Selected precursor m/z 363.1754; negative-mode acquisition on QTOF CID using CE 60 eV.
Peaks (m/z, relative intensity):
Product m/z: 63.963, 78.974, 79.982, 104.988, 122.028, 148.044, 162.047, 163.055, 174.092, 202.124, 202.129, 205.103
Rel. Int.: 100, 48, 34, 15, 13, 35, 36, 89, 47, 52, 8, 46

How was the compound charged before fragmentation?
[M-H]-
State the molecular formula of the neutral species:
C19H28N2O3S
Structure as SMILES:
CCCS(=O)(=O)NC1CCN(C(=O)CC2CCc3ccccc32)CC1
Record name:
N-{1-[2-(2,3-dihydro-1H-inden-1-yl)acetyl]piperidin-4-yl}propane-1-sulfonamide
